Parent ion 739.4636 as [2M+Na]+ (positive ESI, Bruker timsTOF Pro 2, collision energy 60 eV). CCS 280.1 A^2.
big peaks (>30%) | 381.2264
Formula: C20H30N4O2
